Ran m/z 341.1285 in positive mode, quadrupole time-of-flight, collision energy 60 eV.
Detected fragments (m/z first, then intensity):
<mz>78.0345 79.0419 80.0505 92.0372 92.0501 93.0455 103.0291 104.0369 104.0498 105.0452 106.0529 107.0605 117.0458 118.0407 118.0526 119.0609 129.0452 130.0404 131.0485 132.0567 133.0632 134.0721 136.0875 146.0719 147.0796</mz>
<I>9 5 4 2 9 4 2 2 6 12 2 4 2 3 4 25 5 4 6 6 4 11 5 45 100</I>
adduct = [M+H]+
formula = C14H20N4O4S
smiles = C(CC)N(CC(=O)OC)S(=O)(=O)c1cnc2c(c1)c(C)nn2C
